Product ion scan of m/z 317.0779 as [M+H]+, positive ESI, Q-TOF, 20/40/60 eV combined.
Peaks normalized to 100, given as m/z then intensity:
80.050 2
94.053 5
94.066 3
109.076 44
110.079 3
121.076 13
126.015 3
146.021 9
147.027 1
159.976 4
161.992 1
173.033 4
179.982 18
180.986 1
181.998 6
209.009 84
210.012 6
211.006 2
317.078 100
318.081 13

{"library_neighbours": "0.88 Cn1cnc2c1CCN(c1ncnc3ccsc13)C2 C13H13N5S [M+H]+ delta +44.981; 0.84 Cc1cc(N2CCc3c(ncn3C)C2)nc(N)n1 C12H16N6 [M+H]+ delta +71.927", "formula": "C13H12ClF3N4", "smiles": "Cn1cnc2c1CCN(c1ncc(C(F)(F)F)cc1Cl)C2"}
